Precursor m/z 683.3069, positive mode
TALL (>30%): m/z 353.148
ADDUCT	[2M+Na]+
FORMULA	C18H22N2O4
PRECURSOR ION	C36H44N4NaO8+
INSTRUMENT	Bruker timsTOF Pro 2
COLLISION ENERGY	20 eV
CCS	270.4
